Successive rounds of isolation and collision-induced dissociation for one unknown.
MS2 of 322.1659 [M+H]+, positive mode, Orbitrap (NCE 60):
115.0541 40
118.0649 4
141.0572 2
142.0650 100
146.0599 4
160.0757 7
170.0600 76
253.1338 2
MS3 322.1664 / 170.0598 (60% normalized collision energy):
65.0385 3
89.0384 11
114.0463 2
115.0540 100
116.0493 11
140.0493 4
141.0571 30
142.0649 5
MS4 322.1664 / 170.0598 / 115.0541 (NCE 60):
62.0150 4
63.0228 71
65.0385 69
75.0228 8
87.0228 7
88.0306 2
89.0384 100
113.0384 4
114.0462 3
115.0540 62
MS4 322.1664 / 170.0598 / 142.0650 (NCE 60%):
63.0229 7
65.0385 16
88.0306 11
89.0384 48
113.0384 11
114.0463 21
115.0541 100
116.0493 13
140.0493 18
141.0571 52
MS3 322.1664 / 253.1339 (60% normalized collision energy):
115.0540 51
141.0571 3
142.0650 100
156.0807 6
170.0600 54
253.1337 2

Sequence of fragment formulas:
C18H20N5O+, minus C7H12N4 gives C11H8NO+, minus C2HNO gives C9H7+
C18H20N5O+, minus C7H12N4 gives C11H8NO+, minus CO gives C10H8N+
C18H20N5O+, minus C2H3N3 gives C16H17N2O+
- What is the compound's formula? C18H19N5O
- 2D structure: O=C(c1ccc(-n2cccc2)cc1)N1CCCC1Cn1nccn1
- What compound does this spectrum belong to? 2-({1-[4-(1H-pyrrol-1-yl)benzoyl]pyrrolidin-2-yl}methyl)-2H-1,2,3-triazole
